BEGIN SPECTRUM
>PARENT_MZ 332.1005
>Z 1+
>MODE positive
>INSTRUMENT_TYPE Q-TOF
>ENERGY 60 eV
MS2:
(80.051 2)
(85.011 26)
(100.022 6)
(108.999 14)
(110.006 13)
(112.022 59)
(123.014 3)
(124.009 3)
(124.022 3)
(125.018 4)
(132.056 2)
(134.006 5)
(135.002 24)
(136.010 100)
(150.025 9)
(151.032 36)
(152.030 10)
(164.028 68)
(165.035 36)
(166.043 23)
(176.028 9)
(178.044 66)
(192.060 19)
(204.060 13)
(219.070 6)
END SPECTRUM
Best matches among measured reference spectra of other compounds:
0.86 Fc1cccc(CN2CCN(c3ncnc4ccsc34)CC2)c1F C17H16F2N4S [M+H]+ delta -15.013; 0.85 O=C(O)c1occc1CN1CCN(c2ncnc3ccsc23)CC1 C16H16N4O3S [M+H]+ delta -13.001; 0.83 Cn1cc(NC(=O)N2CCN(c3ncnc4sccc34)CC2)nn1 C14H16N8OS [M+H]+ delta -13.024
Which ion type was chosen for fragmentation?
[M+H]+
Neutral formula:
C15H17N5S2
Determine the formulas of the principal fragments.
178.044 C8H8N3S+; 166.043 C7H8N3S+; 165.035 C7H7N3S+; 164.028 C7H6N3S+; 151.032 C7H7N2S+; 136.010 C6H4N2S+; 135.002 C6H3N2S+; 112.022 C5H6NS+
If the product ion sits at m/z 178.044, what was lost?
C7H10N2S
Functional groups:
tertiary amine, piperazine, thiophene, thiazole, pyrimidine
Suggested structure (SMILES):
c12ccsc1ncnc2N1CCN(Cc2scnc2C)CC1
